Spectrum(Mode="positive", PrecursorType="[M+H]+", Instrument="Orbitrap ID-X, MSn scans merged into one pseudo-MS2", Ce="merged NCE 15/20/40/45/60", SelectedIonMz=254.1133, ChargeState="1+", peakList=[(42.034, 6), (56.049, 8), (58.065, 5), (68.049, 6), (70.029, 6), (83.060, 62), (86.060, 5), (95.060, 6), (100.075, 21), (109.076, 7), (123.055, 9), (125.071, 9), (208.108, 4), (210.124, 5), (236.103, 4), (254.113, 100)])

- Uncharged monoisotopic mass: 253.1063
- Annotated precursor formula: C11H16N3O4+
- Major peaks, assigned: 125.071 C6H9N2O+; 123.055 C6H7N2O+; 100.075 C5H10NO+; 83.060 C4H7N2+; 56.049 C3H6N+
- Deduce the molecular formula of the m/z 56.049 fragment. C3H6N+
- Anyone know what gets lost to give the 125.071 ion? C5H7NO3
- Informative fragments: 100.075 = methylene-morpholinium
- Give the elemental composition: C11H15N3O4
- From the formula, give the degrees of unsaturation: 6
- Functional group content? carboxylic acid; lactam; morpholine; pyrazole
- Connectivity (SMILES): CCN1C(=O)COC(C(=O)O)C1c1ccnn1C
